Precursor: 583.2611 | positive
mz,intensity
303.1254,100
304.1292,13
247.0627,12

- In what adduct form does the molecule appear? [2M+Na]+
- Formula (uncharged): C13H20N4OS
- Which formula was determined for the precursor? C26H40N8NaO2S2+
- MS2 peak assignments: 303.1254 C13H20N4NaOS+; 247.0627 C9H12N4NaOS+
- Candidate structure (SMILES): O=C(CN(C)Cc1cn2ccsc2n1)NC(C)(C)C
- Instrument: Bruker timsTOF Pro 2
- Which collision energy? 60 eV
- CCS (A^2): 232.3
